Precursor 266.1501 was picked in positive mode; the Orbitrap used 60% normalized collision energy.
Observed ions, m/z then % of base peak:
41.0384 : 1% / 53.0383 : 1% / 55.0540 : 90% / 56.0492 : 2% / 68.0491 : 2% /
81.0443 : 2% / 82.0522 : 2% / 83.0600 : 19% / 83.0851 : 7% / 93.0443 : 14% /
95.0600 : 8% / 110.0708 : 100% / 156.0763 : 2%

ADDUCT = [M+H]+
FORMULA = C13H19N3O3
SMILES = CC1(C)CC(C(=O)NC(Cc2cnc[nH]2)C(=O)O)C1
